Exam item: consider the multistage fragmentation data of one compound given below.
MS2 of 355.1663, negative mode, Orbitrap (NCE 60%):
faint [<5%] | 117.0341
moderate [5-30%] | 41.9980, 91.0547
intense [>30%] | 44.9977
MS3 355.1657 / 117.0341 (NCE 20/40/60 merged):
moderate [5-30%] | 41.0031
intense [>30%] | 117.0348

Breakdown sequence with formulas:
C20H23N2O4-, minus C12H18N2O3 gives C8H5O-
adduct: [M+HCOO]-
formula: C19H22N2O2
class: Benzenoids > Benzene and substituted derivatives
smiles: O=C(Cc1ccccc1)NCCCNC(=O)Cc1ccccc1
